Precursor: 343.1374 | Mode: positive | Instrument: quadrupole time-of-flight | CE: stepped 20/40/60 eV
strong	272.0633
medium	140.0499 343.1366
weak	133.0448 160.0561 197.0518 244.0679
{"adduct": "[M+H]+", "formula": "C18H16F2N4O", "precursor_ion": "C18H17F2N4O+", "smiles": "O=C(NCC1CC1)c1cnn2c(C(F)F)cc(-c3ccccc3)nc12"}
